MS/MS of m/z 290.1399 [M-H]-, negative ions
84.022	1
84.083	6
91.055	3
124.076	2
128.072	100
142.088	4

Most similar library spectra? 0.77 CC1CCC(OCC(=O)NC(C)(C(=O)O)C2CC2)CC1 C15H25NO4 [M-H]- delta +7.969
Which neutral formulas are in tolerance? C16H21NO4 (+0.4 ppm), C11H22ClN5O2 (+3.3 ppm), C9H18FN7O3 (+5.7 ppm), C14H26FNS2 (-6.5 ppm), C6H20ClF2N9 (-9.1 ppm); 17 CHNOPSFCl formulas within 10 ppm
Which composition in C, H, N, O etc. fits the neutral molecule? C16H21NO4
Can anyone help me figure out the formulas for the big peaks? 142.088 C7H12NO2-; 128.072 C6H10NO2-; 84.083 C5H10N-
Which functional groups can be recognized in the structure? carboxylic acid, amide, benzene ring, piperidine
What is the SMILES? O=C(O)C1CCCCN1C(=O)COCCc1ccccc1
MS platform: Bruker timsTOF Pro 2
CE: 40 eV
CCS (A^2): 172.6
